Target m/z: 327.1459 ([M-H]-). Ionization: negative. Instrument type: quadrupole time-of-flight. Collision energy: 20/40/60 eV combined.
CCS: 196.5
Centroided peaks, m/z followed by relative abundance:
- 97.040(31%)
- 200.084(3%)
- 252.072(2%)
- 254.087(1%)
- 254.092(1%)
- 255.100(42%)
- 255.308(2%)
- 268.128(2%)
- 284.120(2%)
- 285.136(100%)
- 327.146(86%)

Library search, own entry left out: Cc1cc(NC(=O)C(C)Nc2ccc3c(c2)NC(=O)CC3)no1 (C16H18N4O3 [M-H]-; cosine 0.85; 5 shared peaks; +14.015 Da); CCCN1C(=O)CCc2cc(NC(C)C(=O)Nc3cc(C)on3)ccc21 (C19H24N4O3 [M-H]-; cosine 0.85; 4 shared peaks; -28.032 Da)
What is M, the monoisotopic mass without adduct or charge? 328.1535
Formulas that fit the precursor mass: C15H22F2N4S (-0.5 ppm), C14H24ClF3N2O (+0.8 ppm), C17H20N4O3 (-1.1 ppm), C14H26F2O4S (+3.6 ppm), C15H17FN8 (-8.7 ppm); 44 CHNOPSFCl formulas within 10 ppm
State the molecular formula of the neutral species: C17H20N4O3
Structure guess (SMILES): CC(=O)N1CCc2cc(NC(C)C(=O)Nc3cc(C)on3)ccc21
